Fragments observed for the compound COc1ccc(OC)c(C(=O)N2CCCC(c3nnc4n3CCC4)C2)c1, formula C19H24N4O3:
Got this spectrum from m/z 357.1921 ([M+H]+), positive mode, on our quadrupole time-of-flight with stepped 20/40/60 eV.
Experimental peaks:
77.0393 9
92.0263 3
94.0421 2
107.0134 4
107.0499 8
109.0655 3
122.0369 12
150.0317 8
165.0558 100
357.1938 71
